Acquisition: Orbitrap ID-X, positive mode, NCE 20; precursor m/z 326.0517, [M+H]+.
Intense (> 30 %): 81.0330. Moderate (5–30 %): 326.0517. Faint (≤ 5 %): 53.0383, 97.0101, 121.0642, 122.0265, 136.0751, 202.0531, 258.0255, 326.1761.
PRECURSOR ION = C14H16NO4S2+
FRAGMENTS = 258.0255 C10H12NO3S2+; 81.0330 C5H5O+
FORMULA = C14H15NO4S2
GROUPS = amide, sulfone, furan, thiophene
SMILES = O=C(Cc1cccs1)N1CC(S(=O)(=O)Cc2ccco2)C1
